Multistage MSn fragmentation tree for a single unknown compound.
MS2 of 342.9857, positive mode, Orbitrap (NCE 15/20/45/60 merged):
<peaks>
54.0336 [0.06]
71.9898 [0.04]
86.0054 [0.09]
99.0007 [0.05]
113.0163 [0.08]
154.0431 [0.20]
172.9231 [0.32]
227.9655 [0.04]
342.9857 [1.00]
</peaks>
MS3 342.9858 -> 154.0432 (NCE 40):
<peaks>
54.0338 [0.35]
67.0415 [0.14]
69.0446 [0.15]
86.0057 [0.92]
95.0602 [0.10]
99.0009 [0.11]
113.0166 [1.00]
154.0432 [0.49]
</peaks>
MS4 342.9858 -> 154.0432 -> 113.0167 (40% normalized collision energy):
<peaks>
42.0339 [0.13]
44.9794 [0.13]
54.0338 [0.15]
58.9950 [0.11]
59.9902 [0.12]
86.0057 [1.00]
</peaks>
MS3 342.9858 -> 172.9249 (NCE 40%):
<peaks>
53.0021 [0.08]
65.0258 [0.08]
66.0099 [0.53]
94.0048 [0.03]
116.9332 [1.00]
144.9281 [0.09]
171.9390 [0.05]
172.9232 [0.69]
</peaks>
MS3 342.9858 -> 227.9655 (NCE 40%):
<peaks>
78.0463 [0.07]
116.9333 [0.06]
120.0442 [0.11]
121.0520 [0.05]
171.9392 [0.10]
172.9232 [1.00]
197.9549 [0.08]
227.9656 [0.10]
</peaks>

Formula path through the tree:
C11H12BrN4O2S+ -(C5H4BrNO2)-> C6H8N3S+ -(C2H3N)-> C4H5N2S+
C11H12BrN4O2S+ -(C3H5N3S)-> C8H7BrNO2+
Adduct	[M+H]+
Formula	C11H11BrN4O2S
Smiles	Cc1nnc(N2CC(NC(=O)c3ccc(Br)o3)C2)s1
